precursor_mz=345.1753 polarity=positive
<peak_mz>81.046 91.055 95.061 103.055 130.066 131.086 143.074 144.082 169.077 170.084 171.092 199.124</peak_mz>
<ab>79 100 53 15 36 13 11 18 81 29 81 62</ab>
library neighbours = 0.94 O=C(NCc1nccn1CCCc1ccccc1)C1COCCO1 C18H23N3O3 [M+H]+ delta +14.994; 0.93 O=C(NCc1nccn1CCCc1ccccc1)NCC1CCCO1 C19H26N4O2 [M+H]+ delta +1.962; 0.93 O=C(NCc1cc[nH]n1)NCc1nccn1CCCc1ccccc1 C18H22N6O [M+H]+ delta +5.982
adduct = [M+H]+
formula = C18H24N4OS
rdbe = 9
groups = urea, thioether, benzene ring, imidazole
smiles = O=C(NCc1nccn1CCCc1ccccc1)NCC1CSC1
instrument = Bruker timsTOF Pro 2
collision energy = 60 eV
ccs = 182.9
